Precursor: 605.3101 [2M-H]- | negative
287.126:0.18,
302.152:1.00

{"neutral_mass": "303.1583", "formula": "C16H21N3O3", "instrument": "Bruker timsTOF Pro 2", "collision_energy": "stepped 20/40/60 eV", "ccs": "254.7"}
